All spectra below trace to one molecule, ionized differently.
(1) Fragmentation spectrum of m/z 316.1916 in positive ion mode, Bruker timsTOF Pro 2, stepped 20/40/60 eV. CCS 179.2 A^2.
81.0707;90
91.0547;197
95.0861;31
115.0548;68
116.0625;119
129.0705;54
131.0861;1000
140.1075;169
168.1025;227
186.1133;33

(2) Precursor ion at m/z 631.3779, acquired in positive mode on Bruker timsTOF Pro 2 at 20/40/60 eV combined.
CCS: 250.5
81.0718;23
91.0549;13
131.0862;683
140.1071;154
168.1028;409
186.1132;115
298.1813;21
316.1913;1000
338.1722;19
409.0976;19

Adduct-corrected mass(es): 315.1843 from 316.1916 as [M+H]+, 315.1853 from 631.3779 as [2M+H]+.
Deduce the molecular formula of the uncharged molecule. C19H25NO3. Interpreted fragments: from the [2M+H]+ precursor, 316.1913 C19H26NO3+; 186.1132 C9H16NO3+; 168.1028 C9H14NO2+; 140.1071 C8H14NO+; 131.0862 C10H11+. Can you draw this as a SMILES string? OC(=O)C1CCC(CC(=O)NC2CCc3ccc(C)cc32)CC1.
